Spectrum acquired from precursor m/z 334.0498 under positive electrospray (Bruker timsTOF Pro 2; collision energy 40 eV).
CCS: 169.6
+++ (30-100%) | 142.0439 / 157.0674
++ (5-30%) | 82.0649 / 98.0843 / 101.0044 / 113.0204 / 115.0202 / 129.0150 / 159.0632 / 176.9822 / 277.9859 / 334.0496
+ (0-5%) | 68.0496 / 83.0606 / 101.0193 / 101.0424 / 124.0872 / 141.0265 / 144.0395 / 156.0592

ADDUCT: [M+H]+
PRECURSOR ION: C12H14F2N3O2S2+
NEUTRAL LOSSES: C4H8 (butene) to 277.9859
FORMULA: C12H13F2N3O2S2
SMILES: CC(C)(C)c1nnc(NS(=O)(=O)c2c(F)cccc2F)s1
